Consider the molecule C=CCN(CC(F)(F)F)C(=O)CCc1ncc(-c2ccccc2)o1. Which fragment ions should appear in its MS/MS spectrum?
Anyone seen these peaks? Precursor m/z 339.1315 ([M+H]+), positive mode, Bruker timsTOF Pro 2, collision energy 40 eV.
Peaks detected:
<peaks>
- (103.0546 53)
- (117.0703 6)
- (158.0608 100)
- (172.0764 7)
- (200.0713 18) [C12H10NO2+]
</peaks>
